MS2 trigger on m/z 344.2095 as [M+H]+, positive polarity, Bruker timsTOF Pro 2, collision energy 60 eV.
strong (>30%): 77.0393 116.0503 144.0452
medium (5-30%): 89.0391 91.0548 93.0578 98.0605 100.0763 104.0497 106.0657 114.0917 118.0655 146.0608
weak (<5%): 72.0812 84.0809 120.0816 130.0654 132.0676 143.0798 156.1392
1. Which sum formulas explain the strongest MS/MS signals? 106.0657 C7H8N+, 98.0605 C5H8NO+, 77.0393 C6H5+
2. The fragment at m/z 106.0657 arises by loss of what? C11H18N4O2
3. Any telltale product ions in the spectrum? 100.0763 = methylene-morpholinium, 77.0393 = phenyl
4. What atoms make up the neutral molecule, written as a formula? C18H25N5O2
5. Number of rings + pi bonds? 9
6. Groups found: amide; tertiary amine; benzene ring; morpholine
7. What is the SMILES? N1(CC(C)C)CCOC(CNC(=O)c2cn(-c3ccccc3)nn2)C1
8. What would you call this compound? N-{[4-(2-methylpropyl)morpholin-2-yl]methyl}-1-phenyl-1H-1,2,3-triazole-4-carboxamide
